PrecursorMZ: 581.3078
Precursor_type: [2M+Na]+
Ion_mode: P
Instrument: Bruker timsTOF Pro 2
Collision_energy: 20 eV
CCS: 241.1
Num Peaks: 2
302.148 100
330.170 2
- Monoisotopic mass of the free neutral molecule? 279.1583
- Which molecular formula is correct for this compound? C14H21N3O3
- Fragment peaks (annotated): 302.148 C14H21N3NaO3+
